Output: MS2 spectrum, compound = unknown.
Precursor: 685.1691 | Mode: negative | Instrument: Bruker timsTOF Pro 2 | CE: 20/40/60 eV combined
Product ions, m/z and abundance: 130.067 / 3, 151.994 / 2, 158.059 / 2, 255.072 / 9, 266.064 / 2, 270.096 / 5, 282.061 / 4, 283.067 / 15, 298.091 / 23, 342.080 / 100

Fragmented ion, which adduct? [2M-H]-
Exact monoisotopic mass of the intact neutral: 343.0878
Which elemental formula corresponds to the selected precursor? C36H33N2O8S2-
Product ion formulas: 342.080 C18H16NO4S-; 298.091 C17H16NO2S-; 270.096 C16H16NOS-
m/z 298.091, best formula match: C17H16NO2S-
Which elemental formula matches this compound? C18H17NO4S
Rings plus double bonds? 11
What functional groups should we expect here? carboxylic acid, amide, benzene ring
Enter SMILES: CS(=O)c1ccc(C(=O)N2Cc3ccccc3CC2C(=O)O)cc1
